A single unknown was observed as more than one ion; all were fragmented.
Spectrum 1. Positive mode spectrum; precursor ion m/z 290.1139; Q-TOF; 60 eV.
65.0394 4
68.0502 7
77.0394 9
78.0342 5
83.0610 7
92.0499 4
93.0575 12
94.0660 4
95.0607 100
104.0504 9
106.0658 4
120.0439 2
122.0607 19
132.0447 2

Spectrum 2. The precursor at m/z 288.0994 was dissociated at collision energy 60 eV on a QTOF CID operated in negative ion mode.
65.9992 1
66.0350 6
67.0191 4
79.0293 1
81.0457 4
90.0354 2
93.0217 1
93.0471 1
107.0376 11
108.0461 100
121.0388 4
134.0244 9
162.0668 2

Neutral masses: 289.1066 from 290.1139 as [M+H]+, 289.1067 from 288.0994 as [M-H]-.
Anyone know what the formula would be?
C14H15N3O4
Q: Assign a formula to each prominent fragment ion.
from the [M+H]+ precursor, 122.0607 C7H8NO+; 104.0504 C7H6N+; 95.0607 C5H7N2+; 93.0575 C6H7N+; 77.0394 C6H5+
Give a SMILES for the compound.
Cc1cnn(CC(=O)Nc2cccc(OCC(=O)O)c2)c1
